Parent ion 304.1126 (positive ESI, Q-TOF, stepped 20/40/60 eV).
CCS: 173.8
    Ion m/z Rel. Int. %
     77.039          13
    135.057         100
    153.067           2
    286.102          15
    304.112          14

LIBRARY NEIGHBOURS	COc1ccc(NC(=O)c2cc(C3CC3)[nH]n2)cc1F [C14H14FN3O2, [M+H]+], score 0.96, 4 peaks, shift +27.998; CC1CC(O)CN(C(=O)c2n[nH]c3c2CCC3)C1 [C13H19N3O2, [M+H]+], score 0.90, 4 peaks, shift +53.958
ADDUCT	[M+H]+
CANDIDATE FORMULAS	C15H17N3O2S (+3.9 ppm), C12H15F2N3O4 (+7.5 ppm), C14H16F3NO3 (-9.6 ppm); 47 CHNOPSFCl formulas within 10 ppm
FORMULA	C15H17N3O2S
NEUTRAL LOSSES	H2O (water) to 286.102
DIAGNOSTIC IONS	77.039 = phenyl
GROUPS	amide; methoxy; thioether; benzene ring; pyrazole
SMILES	COc1cc(SC)ccc1NC(=O)c1cc(C2CC2)[nH]n1
NAME	5-cyclopropyl-N-[2-methoxy-4-(methylsulfanyl)phenyl]-1H-pyrazole-3-carboxamide
